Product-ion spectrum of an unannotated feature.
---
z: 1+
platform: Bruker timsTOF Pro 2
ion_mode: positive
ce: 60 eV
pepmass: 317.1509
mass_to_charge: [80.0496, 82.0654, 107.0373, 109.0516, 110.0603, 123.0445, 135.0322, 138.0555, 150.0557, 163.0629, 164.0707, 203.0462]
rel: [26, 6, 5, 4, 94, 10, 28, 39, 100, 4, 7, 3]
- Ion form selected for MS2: [M+H]+
- Candidate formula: C17H20N2O4
- Structure, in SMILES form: CCCc1nc(C(=O)N2CC(C)Oc3ccc(OC)cc32)co1
- Name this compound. 6-methoxy-2-methyl-4-(2-propyl-1,3-oxazole-4-carbonyl)-3,4-dihydro-2H-1,4-benzoxazine
